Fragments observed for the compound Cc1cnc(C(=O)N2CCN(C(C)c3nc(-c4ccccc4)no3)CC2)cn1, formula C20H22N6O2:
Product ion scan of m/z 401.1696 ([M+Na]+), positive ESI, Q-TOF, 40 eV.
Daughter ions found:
# Strong (> 30 %)
112.100 [C6H12N2+], 164.084, 190.097 [C10H12N3O+], 233.140 [C12H17N4O+]
# Medium (5–30 %)
234.139, 255.124 [C14H15N4O+]
# Weak (≤ 5 %)
70.065 [C4H8N+], 93.041, 121.077 [C7H9N2+], 161.006, 161.084 [C8H9N4+], 165.079, 217.173, 255.119
